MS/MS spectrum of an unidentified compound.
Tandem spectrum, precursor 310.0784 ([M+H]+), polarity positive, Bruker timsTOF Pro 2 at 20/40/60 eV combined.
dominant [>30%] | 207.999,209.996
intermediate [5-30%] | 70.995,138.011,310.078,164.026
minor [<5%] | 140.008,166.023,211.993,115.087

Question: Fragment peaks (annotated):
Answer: 207.999 C10H7ClNS+
Question: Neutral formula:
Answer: C14H16ClN3OS
Question: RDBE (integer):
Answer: 8
Question: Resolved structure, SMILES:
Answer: CN(C)CC(=O)NCc1cnc(-c2ccc(Cl)cc2)s1
